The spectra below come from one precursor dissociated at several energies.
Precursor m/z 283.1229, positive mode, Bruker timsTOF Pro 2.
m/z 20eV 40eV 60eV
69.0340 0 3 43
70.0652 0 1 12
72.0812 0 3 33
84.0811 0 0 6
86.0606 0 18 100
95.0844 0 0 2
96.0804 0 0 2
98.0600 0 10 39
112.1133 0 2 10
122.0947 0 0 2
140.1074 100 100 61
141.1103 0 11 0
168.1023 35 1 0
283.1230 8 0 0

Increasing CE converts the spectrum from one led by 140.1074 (C8H14NO+) to one led by 86.0606 (C4H8NO+).
1. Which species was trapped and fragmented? [M+H]+
2. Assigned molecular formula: C12H18N4O2S
3. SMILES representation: Cc1nsc(NC(=O)C(C(C)C)N2CCCC2=O)n1
